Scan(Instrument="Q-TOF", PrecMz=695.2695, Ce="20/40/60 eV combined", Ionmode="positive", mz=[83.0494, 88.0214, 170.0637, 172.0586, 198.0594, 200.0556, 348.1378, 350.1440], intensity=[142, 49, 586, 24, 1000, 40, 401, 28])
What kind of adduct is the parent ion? [2M+H]+. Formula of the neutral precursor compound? C17H21N3O3S. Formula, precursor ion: C34H43N6O6S2+. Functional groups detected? amide, thioether, benzene ring. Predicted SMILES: NC(=O)Cc1ccc(NC(=O)C2CSCN2C(=O)C2CCC2)cc1.
